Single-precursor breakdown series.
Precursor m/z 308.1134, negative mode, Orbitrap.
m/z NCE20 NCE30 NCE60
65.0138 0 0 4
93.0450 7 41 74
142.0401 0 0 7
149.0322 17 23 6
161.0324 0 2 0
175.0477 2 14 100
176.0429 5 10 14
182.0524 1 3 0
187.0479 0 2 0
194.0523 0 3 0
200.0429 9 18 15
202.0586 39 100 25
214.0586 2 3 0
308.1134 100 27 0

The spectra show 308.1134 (C14H13F3N5-) as the strongest signal at low energy, with 175.0477 (C7H6F3N2-) taking its place at high energy.
- PRECURSOR_TYPE: [M-H]-
- Major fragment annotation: 202.0586 C8H7F3N3-; 200.0429 C8H5F3N3-; 176.0429 C6H5F3N3-; 175.0477 C7H6F3N2-; 149.0322 C5H4F3N2-; 93.0450 C5H5N2-
- what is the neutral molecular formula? C14H14F3N5
- Output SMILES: Cc1nc(NC2CN(c3ccccn3)C2)cc(C(F)(F)F)n1
